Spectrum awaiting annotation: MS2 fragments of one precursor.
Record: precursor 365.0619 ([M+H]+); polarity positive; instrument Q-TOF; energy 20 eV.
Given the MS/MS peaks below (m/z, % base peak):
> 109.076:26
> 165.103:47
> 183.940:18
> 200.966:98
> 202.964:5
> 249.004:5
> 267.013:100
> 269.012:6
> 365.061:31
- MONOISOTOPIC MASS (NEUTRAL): 364.0535
- Precursor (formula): C15H18BrN4O2+
- Identify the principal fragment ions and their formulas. 267.013 C11H12BrN2O+, 200.966 C6H6BrN2O+, 183.940 C6H3BrNO+, 165.103 C9H13N2O+, 109.076 C6H9N2+
- What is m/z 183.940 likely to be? C6H3BrNO+
- Precursor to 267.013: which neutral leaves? C4H6N2O
- Suggest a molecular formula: C15H17BrN4O2
- Sum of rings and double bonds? 9
- Anyone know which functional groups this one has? amide; pyridine; aryl bromide
- Structure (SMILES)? CCc1nc(C2(NC(=O)c3ccc(Br)cn3)CCCC2)no1
